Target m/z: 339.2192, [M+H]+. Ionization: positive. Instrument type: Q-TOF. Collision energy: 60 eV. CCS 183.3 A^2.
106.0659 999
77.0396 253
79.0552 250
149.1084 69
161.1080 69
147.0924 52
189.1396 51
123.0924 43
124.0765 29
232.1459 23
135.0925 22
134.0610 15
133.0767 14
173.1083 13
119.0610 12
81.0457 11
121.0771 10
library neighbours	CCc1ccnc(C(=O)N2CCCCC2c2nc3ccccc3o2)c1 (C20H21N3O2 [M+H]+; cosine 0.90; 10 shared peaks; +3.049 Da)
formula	C20H26N4O
fragments	149.1084 C9H13N2+; 106.0659 C7H8N+; 77.0396 C6H5+
smiles	c1nc(C2CCN(C(=O)c3cc(C)c(C)cn3)CC2)n2c1CCCC2
